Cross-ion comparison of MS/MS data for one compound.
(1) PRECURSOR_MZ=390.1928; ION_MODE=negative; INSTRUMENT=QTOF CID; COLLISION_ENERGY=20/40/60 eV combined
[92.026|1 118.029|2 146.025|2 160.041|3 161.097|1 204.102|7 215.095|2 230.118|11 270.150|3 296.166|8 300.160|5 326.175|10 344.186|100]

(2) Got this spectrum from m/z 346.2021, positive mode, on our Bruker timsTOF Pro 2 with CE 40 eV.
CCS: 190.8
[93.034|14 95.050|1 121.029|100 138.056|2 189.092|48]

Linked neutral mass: 345.1946 from 390.1928 as [M+HCOO]-, 345.1948 from 346.2021 as [M+H]+
formula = C20H27NO4
fragments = from the [M+HCOO]- precursor, 344.186 C20H26NO4-, 326.175 C20H24NO3-, 296.166 C19H22NO2-, 230.118 C14H16NO2-, 204.102 C12H14NO2-
smiles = O=C(NC1CC(O)C12CCOCC2)c1cccc(OC2CCCC2)c1
